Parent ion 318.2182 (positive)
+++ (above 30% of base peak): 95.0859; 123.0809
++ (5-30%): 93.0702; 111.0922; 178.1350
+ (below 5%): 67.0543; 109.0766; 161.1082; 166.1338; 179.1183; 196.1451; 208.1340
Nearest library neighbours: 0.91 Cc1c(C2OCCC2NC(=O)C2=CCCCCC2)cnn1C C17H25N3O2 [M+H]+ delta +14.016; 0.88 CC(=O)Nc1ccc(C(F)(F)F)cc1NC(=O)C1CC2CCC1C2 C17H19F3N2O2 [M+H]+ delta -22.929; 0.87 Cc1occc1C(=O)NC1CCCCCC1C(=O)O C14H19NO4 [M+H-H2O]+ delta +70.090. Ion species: [M+H]+. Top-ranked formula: C18H27N3O2. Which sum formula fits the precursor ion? C18H28N3O2+. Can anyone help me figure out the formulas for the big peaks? 178.1350 C10H16N3+; 123.0809 C8H11O+; 111.0922 C6H11N2+; 95.0859 C7H11+; 93.0702 C7H9+. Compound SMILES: C1CC(NC(=O)C2=CCCCCC2)C(c2c(C)nn(C)c2C)O1. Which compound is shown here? N-[(2R,3S)-2-(1,3,5-trimethyl-1H-pyrazol-4-yl)oxolan-3-yl]cyclohept-1-ene-1-carboxamide. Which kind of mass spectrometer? Bruker timsTOF Pro 2. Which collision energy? 40 eV. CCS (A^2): 182.4.
